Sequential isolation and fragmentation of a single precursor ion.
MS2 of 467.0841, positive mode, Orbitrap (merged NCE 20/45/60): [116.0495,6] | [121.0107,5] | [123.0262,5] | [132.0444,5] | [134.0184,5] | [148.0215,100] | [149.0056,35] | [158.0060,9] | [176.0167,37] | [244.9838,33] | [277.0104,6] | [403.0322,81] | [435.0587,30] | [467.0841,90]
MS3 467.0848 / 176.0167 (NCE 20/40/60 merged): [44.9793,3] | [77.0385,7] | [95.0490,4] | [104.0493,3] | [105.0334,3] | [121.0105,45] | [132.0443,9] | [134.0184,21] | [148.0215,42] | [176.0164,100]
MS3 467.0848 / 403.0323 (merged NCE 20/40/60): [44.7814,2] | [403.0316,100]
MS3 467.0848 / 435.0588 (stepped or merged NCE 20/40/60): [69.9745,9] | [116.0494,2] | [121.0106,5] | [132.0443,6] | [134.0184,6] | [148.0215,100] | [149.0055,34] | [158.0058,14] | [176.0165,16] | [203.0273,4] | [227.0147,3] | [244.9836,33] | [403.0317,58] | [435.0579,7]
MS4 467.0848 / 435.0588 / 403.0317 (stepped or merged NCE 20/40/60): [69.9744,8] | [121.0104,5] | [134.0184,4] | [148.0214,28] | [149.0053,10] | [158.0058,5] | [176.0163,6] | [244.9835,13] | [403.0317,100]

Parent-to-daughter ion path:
C22H19N4O4S2+, minus C2H8O2 gives C20H11N4O2S2+
C22H19N4O4S2+, minus CH4O gives C21H15N4O3S2+, minus CH4O gives C20H11N4O2S2+
1. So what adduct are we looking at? [M+H]+
2. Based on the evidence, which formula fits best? C22H18N4O4S2
3. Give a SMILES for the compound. COC(=O)Nc1sc(-c2nc(-c3ccccc3)c(NC(=O)OC)s2)nc1-c1ccccc1
